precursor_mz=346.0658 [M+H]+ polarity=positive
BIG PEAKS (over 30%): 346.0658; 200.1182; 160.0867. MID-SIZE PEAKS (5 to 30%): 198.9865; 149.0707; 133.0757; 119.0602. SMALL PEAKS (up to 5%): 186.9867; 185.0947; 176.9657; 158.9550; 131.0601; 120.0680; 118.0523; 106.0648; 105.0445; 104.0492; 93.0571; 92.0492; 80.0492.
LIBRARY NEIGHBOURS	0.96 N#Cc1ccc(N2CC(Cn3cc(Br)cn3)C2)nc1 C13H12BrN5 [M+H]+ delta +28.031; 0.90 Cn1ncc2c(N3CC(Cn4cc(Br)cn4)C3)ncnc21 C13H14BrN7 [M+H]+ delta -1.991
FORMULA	C15H16BrN5
FRAGMENTS	200.1182 C12H14N3+; 198.9865 C7H8BrN2+; 160.0867 C9H10N3+
NAME	2-{3-[(4-bromo-1H-pyrazol-1-yl)methyl]azetidin-1-yl}-4,6-dimethylpyridine-3-carbonitrile
SMILES	Cc1cc(C)c(C#N)c(N2CC(Cn3cc(Br)cn3)C2)n1
INSTRUMENT	Orbitrap ID-X
COLLISION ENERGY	stepped or merged NCE 20/45/60
